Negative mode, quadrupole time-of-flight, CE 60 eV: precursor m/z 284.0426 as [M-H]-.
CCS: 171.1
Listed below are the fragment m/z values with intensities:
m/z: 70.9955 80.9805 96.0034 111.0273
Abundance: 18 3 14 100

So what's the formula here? C12H15NO3S2. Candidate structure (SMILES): Cc1cc(C(=O)NC2(C(=O)O)CCSC2)sc1C.
